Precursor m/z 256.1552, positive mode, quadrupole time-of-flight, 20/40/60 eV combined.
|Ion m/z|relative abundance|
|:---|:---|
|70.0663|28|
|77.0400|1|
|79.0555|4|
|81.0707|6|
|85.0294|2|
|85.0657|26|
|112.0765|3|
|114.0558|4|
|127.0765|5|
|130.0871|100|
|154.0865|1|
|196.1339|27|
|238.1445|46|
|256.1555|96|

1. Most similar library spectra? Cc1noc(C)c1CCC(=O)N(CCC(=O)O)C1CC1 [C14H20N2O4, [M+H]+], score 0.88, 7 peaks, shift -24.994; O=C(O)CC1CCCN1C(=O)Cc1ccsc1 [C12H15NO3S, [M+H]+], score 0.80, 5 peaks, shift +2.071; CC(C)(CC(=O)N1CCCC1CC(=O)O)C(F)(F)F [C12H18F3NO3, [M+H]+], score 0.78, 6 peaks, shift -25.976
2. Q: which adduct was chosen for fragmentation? [M+H]+
3. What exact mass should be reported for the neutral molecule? 255.1471
4. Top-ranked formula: C13H21NO4
5. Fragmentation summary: 238.1445 C13H20NO3+, 130.0871 C6H12NO2+, 70.0663 C4H8N+
6. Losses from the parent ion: H2O (water) to 238.1445
7. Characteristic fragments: 70.0663 = pyrrolinium (proline/pyrrolidine immonium)
8. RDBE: 4
9. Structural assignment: O=C(O)CC1CCCN1C(=O)CC1CCCCO1
10. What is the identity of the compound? 2-{1-[2-(oxan-2-yl)acetyl]pyrrolidin-2-yl}acetic acid
